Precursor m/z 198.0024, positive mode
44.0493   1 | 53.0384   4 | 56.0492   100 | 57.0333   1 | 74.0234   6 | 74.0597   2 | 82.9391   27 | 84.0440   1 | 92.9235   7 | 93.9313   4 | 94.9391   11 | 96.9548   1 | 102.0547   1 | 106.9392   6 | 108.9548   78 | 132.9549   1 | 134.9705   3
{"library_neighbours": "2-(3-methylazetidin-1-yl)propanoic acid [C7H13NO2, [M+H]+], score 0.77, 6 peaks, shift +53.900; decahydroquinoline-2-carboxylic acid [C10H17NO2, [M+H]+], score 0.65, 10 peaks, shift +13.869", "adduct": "[M+H]+", "neutral_mass": "196.9955", "formula": "C5H11NO2Se", "fragments": "108.9548 C2H5Se+; 106.9392 C2H3Se+; 94.9391 CH3Se+; 93.9313 CH2Se+; 92.9235 CHSe+; 82.9391 H3Se+; 74.0234 C2H4NO2+; 56.0492 C3H6N+", "class": "Organic acids and derivatives > Carboxylic acids and derivatives > Amino acids, peptides, and analogues", "np_class": "Amino acids and Peptides > Small peptides", "smiles": "C[Se]CCC(N)C(=O)O", "name": "L-selenomethionine", "instrument": "Orbitrap ID-X", "collision_energy": "NCE 60%"}
